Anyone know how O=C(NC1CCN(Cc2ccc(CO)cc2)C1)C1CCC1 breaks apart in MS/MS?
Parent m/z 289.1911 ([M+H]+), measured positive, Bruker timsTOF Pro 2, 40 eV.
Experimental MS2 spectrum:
intense [over 30%]: [77.0393 91.0549 93.0706 121.0653]
moderate [5 to 30%]: [79.0548 103.0549]
faint [up to 5%]: [85.0767 87.0923 172.1127]
Collision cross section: 174.7
